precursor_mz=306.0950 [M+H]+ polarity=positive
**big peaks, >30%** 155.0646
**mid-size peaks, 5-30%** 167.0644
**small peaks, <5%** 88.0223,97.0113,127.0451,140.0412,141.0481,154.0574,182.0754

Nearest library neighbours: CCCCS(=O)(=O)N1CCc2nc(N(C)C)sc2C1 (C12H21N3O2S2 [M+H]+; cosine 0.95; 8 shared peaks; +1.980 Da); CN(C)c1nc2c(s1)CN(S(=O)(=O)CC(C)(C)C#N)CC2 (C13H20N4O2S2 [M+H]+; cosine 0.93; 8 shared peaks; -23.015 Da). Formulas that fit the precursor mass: C8H20FN3O4S2 (-0.7 ppm), C16H16FNO2S (-2.8 ppm), C11H19N3O3S2 (+3.1 ppm), C11H19F4NS2 (-5.8 ppm), C11H14ClF2N5O (+7.3 ppm); 47 CHNOPSFCl formulas within 10 ppm. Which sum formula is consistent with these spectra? C11H19N3O3S2. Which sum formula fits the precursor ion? C11H20N3O3S2+. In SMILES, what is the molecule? C(COC)S(=O)(=O)N1CCc2nc(N(C)C)sc2C1. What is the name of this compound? 5-(2-methoxyethanesulfonyl)-N,N-dimethyl-4H,5H,6H,7H-[1,3]thiazolo[5,4-c]pyridin-2-amine. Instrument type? Bruker timsTOF Pro 2. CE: 40 eV. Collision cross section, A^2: 168.6.
